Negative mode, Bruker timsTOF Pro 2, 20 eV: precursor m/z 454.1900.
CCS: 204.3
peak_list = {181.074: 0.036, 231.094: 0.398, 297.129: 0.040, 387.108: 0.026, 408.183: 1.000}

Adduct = [M+HCOO]-
Formula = C22H24FN5O2
Rdbe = 13
Smiles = CN(C)c1ccc(CNC(=O)C2CCOC2c2cnn(-c3ccccc3F)c2)cn1
